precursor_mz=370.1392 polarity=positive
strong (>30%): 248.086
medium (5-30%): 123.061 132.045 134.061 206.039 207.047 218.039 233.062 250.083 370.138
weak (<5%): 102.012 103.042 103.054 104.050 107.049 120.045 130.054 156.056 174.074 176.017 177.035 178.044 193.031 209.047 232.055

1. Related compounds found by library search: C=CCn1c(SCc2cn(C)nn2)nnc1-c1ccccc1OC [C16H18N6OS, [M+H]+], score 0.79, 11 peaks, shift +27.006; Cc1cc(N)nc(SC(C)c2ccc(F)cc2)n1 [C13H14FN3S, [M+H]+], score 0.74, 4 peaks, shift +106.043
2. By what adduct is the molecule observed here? [M+H]+
3. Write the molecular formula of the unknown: C20H20FN3OS
4. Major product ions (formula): 250.083 C12H13FN3S+, 248.086 C12H14N3OS+, 233.062 C11H11N3OS+, 207.047 C9H9N3OS+, 206.039 C9H8N3OS+
5. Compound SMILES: C=CCn1c(SC(C)c2ccc(F)cc2)nnc1-c1ccccc1OC
6. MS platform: Bruker timsTOF Pro 2
7. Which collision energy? stepped 20/40/60 eV
8. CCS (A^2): 183.0
